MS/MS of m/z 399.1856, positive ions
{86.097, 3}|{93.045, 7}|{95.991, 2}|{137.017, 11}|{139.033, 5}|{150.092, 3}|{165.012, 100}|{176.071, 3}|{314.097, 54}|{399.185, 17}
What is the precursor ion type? [M+H]+. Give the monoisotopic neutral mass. 398.1776. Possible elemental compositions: C21H26N4O2S (+1.7 ppm), C14H23FN10OS (+5.6 ppm), C17H22N10S (+8.4 ppm), C11H28ClN10O2P (-9.9 ppm); 103 CHNOPSFCl formulas within 10 ppm. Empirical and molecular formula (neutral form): C21H26N4O2S. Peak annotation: 314.097 C16H16N3O2S+, 165.012 C7H5N2OS+, 139.033 C6H7N2S+, 137.017 C6H5N2S+, 86.097 C5H12N+. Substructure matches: amide; methoxy; tertiary amine; benzene ring; piperidine; imidazole; thiazole. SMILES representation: COc1ccccc1C(CNC(=O)c1sc2nccn2c1C)N1CCCCC1. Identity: N-[2-(2-methoxyphenyl)-2-(piperidin-1-yl)ethyl]-3-methylimidazo[2,1-b][1,3]thiazole-2-carboxamide. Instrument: Bruker timsTOF Pro 2. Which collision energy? 20/40/60 eV combined. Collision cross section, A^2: 197.5.
